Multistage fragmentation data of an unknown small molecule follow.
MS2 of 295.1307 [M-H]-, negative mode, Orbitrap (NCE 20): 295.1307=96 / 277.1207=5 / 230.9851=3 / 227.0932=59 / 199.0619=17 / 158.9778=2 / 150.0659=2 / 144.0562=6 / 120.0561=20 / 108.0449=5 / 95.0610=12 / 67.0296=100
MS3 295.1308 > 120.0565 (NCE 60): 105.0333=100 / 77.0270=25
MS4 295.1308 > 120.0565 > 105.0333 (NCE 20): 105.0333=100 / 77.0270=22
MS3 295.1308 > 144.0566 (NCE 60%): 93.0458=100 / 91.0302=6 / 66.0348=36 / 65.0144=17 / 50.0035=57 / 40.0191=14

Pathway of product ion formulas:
C15H15N6O- -(C9H9N3O)-> C6H6N3- -(CH3)-> C5H3N3-
C15H15N6O- -(C7H9N3O)-> C8H6N3-
Q: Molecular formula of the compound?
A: C15H16N6O
Q: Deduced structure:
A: CCc1cc(C(=O)NCc2cccnc2-n2ccnc2)n[nH]1
